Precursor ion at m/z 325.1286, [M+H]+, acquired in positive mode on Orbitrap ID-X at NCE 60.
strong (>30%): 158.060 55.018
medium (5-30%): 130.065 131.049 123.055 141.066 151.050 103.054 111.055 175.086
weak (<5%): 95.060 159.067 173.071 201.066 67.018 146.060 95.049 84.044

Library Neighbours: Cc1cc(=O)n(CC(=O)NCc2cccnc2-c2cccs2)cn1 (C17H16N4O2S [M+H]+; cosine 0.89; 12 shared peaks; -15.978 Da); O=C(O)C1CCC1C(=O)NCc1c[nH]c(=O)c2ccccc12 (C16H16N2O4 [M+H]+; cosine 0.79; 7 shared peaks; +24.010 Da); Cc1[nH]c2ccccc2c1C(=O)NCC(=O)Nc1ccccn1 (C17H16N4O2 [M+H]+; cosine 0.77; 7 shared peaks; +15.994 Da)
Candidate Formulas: C11H17N8O2P (+0.4 ppm), C17H24O2S2 (-1.4 ppm), C10H13FN10O2 (+1.9 ppm), C17H16N4O3 (-2.8 ppm), C10H21N4O6P (+4.5 ppm); 27 CHNOPSFCl formulas within 5 ppm
Formula: C17H16N4O3
Fragments: 158.060 C10H8NO+; 130.065 C9H8N+; 55.018 C3H3O+
Smiles: Cc1cc(=O)n(CC(=O)NCc2ccc(-c3ccoc3)nc2)cn1
